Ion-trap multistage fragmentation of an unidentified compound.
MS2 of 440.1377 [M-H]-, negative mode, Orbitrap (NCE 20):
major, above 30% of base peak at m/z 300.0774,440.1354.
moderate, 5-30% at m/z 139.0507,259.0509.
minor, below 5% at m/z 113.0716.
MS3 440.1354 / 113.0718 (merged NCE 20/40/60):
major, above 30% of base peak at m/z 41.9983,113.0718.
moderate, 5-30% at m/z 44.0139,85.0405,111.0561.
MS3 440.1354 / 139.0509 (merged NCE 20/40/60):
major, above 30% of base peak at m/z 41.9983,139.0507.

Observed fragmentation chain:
C19H21F3N5O2S-, minus C14H12F3N3OS gives C5H9N2O-
C19H21F3N5O2S-, minus C13H14F3N3S gives C6H7N2O2-
formula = C19H22F3N5O2S
smiles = Cc1nc(NC(=O)N2CCCC2C(N)=O)sc1-c1ccnc(C(C)(C)C(F)(F)F)c1
name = alpelisib
